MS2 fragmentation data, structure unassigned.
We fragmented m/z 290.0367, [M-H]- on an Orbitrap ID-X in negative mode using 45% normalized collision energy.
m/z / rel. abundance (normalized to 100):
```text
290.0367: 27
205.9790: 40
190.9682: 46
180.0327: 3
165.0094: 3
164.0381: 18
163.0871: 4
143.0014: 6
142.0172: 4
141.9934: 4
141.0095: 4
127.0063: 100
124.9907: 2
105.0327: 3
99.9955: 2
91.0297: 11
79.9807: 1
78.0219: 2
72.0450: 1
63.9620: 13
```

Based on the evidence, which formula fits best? C10H14ClN3O3S
SMILES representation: CC1(NS(=O)(=O)c2cc(Cl)cnc2N)CCOC1
